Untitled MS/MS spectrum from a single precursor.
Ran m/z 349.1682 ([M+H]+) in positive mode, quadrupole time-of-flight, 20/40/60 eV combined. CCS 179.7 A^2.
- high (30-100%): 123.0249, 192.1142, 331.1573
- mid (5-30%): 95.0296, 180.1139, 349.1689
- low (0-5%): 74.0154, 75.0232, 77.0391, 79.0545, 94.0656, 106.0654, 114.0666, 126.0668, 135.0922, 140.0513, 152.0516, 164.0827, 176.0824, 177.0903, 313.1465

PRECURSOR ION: C17H22FN4O3+
FRAGMENTS: 331.1573 C17H20FN4O2+; 123.0249 C7H4FO+; 95.0296 C6H4F+
NEUTRAL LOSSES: H2O (water) to 331.1573
FORMULA: C17H21FN4O3
RDBE: 9
GROUPS: amide; alcohol; benzene ring; aryl fluoride
SMILES: c1(=O)n(C)nc(C2CC(O)C(CNC(=O)c3ccccc3F)C2)n1C
